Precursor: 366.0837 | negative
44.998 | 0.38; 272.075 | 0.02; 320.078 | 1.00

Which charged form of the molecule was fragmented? [M+HCOO]-. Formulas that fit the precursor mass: C16H19NO2S2 (-0.7 ppm), C15H15NO7 (+2.0 ppm), C10H22Cl2FN3OS (+3.2 ppm), C9H16F4N3O3P (-3.3 ppm), C10H16ClN5O5 (+4.7 ppm); 30 CHNOPSFCl formulas within 5 ppm. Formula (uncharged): C16H19NO2S2. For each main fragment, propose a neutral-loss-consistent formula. 320.078 C16H18NO2S2-. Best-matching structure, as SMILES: CSCCC(O)CNC(=O)c1ccc(-c2ccsc2)cc1. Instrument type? Orbitrap ID-X. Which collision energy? 15% (normalized).
